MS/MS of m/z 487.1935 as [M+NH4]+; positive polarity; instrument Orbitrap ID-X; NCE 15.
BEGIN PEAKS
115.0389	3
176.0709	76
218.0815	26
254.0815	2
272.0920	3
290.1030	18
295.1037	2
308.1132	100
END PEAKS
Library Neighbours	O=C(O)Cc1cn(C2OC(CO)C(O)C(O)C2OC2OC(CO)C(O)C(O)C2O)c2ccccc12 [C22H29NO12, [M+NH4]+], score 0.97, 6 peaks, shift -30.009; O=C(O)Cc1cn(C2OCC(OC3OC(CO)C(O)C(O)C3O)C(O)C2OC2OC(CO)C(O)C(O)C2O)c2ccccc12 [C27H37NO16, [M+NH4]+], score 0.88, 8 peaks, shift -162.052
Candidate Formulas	C14H25ClFN9O6 (-0.8 ppm), C21H27NO11 (+2.7 ppm), C12H33Cl2N9O2S2 (+4.5 ppm); 140 CHNOPSFCl formulas within 5 ppm
Formula	C21H27NO11
Fragments	308.1132 C15H18NO6+, 290.1030 C15H16NO5+, 218.0815 C12H12NO3+, 176.0709 C10H10NO2+
Class	Indolyl carboxylic acids and derivatives
Smiles	O=C(O)Cc1cn(C2OCC(O)C(O)C2OC2OC(CO)C(O)C(O)C2O)c2ccccc12
